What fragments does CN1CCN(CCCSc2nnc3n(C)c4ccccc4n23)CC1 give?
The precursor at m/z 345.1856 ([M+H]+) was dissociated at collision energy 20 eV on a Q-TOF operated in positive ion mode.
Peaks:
strong (>30%): 141.139 [C8H17N2+] 345.186 [C17H25N6S+]
medium (5-30%): 113.108 [C6H13N2+] 245.086 [C12H13N4S+]
